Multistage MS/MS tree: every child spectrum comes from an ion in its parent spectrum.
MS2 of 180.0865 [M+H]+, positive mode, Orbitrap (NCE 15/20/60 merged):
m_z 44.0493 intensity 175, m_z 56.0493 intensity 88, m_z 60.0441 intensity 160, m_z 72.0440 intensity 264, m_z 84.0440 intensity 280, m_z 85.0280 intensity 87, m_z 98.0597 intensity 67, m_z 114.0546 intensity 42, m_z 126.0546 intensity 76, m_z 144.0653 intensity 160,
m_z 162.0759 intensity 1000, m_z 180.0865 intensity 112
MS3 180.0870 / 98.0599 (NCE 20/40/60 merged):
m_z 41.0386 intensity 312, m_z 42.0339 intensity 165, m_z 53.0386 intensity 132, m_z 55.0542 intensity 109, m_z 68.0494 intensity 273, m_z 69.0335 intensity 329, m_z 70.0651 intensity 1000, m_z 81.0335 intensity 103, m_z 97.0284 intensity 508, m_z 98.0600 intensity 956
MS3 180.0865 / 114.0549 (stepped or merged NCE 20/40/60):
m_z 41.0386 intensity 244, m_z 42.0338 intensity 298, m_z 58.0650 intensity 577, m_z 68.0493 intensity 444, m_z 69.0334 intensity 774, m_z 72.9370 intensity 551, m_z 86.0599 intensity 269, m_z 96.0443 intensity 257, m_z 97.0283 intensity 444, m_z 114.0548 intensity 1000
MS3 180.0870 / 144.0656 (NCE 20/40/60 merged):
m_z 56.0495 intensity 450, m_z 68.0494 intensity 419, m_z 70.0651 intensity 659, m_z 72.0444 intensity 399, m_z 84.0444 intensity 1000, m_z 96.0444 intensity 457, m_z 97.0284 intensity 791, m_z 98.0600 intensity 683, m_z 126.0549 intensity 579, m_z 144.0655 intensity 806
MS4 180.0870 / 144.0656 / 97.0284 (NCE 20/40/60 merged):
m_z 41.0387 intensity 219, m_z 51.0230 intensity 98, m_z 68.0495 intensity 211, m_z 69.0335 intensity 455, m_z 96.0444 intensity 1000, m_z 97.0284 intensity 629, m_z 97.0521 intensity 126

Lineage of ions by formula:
C6H14NO5+, minus CH6O4 gives C5H8NO+
C6H14NO5+, minus CH6O3 gives C5H8NO2+
C6H14NO5+, minus H4O2 gives C6H10NO3+, minus CH5NO gives C5H5O2+
Suggest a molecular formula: C6H13NO5
Biosynthetic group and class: Carbohydrates / Aminosugars and aminoglycosides / Aminosugars
Candidate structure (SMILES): NC(C=O)C(O)C(O)C(O)CO
Q: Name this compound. 2-Amino-2-deoxymannose
